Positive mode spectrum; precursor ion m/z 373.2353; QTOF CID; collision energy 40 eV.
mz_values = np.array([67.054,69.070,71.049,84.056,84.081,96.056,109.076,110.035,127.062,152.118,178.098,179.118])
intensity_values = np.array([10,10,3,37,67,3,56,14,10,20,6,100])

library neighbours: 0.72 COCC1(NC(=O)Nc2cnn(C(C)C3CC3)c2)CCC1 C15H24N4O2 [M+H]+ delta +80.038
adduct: [M+H]+
candidate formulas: C19H28N6O2 (+1.7 ppm), C15H33FN2O7 (+2.3 ppm), C21H34F2OS (-4.9 ppm), C19H33FN2O2S (+9.0 ppm), C24H28N4 (-9.1 ppm); 42 CHNOPSFCl formulas within 10 ppm
formula: C19H28N6O2
fragments: 179.118 C10H15N2O+; 152.118 C8H14N3+; 110.035 C4H4N3O+; 109.076 C6H9N2+; 84.081 C5H10N+; 84.056 C3H6N3+; 69.070 C5H9+; 67.054 C5H7+
smiles: CC(C)c1nc(C2(NC(=O)Nc3cnn(C(C)C4CC4)c3)CCCC2)no1
